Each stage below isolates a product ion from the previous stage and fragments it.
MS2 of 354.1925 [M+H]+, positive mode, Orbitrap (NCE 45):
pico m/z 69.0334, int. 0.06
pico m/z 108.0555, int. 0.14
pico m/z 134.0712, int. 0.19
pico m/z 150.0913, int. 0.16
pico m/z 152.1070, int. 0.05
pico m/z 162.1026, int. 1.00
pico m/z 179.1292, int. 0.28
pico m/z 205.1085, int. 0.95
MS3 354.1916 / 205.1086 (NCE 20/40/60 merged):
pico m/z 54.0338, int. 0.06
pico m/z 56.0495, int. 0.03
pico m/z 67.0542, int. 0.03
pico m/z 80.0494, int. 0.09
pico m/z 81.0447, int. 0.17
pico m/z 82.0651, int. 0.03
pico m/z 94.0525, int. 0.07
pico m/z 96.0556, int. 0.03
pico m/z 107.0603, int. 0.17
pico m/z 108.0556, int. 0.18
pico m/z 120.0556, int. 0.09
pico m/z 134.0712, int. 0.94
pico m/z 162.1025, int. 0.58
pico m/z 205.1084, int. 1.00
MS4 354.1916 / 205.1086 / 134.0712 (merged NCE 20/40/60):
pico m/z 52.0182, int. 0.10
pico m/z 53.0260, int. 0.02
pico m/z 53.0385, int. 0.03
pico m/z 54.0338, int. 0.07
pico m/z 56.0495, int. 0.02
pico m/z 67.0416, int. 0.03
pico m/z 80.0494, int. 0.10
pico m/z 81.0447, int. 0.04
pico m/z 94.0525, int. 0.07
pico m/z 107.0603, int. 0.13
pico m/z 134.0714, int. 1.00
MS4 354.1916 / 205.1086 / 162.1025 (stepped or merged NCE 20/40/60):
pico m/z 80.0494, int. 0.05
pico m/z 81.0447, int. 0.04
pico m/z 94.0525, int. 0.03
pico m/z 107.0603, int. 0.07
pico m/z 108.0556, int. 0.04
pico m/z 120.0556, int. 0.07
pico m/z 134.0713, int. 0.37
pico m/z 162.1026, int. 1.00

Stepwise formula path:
C19H24N5O2+, minus C9H11NO gives C10H13N4O+, minus C3H5NO gives C7H8N3+
C19H24N5O2+, minus C9H11NO gives C10H13N4O+, minus CHNO gives C9H12N3+
1. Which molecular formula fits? C19H23N5O2
2. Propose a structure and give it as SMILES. O=C(NC1CCCN(c2cccnn2)C1)C1CCOC1c1cccnc1
